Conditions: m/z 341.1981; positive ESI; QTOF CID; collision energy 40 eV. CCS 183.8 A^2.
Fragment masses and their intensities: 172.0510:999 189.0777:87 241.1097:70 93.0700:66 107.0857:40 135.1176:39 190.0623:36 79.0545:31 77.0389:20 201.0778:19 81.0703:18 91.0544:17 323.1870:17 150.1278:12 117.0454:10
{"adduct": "[M+H]+", "formula": "C19H24N4O2", "groups": "amide; alcohol; benzene ring; pyrrolidine", "smiles": "N1(C(=O)c2ncn(-c3ccccc3)n2)CCCC1C1CCCCC1O"}
